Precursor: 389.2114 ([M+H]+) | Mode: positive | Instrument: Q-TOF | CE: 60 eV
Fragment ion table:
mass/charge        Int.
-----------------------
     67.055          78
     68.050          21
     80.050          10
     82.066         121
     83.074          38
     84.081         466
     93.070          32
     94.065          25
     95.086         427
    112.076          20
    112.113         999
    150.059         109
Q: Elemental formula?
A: C18H32N2O5S
Q: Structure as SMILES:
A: CCCCS(=O)(=O)N1CCC(C(=O)NC2(C(=O)O)CCC(C)CC2)CC1
